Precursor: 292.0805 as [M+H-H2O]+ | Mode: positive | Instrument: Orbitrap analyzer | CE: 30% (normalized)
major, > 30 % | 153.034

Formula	C15H16FNO3S
Precursor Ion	C15H15FNO2S+
Groups	amide, alcohol, methoxy, benzene ring, thiophene, aryl fluoride
Smiles	COc1ccc(C(=O)NCC(C)(O)c2cccs2)cc1F
